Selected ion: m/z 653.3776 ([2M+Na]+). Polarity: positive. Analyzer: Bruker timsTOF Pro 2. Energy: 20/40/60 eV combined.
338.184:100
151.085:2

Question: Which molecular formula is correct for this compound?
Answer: C18H25N3O2
Question: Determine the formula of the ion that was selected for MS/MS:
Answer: C36H50N6NaO4+
Question: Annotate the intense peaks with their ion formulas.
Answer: 338.184 C18H25N3NaO2+
Question: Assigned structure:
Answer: CC(NC(=O)N1CCC(C(N)=O)CC1)c1ccc2c(c1)CCC2
